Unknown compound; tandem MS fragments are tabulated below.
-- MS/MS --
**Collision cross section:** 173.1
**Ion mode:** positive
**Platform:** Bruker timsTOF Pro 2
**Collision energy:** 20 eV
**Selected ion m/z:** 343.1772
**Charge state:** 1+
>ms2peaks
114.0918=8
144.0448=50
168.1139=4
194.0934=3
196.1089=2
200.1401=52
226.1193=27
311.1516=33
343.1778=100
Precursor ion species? [M+H]+
exact_mass_neutral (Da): 342.1692
Q: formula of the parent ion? C18H23N4O3+
List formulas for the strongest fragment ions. 311.1516 C17H19N4O2+, 200.1401 C9H18N3O2+, 144.0448 C9H6NO+
Annotation, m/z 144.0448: C9H6NO+
Which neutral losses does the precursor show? CH4O (methanol) to 311.1516
Neutral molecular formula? C18H22N4O3
What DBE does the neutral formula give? 10
Which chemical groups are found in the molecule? amide, methoxy, urea, benzene ring, indole, piperidine
In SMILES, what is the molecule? COCCN1C(=O)NC2CN(C(=O)c3cc4ccccc4[nH]3)CCC21
Name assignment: (3aR,7aS)-5-(1H-indole-2-carbonyl)-1-(2-methoxyethyl)-octahydro-1H-imidazo[4,5-c]pyridin-2-one
